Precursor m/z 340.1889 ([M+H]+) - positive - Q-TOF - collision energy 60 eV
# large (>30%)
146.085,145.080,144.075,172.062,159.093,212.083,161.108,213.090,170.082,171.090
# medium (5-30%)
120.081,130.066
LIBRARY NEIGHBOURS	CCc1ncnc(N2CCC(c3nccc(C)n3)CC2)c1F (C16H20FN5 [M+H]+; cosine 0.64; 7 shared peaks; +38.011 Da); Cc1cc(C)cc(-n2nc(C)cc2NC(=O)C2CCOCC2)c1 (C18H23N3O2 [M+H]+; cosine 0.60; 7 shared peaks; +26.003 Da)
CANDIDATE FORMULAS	C14H22FN7O2 (-0.8 ppm), C17H21N7O (+2.6 ppm), C16H28F3NOS (-8.1 ppm); 33 CHNOPSFCl formulas within 10 ppm
FORMULA	C17H21N7O
GROUPS	urea, benzene ring, pyrazole
SMILES	c1(C)cc(C)cc(-n2nc(C)cc2NC(=O)NC(C)c2nc[nH]n2)c1
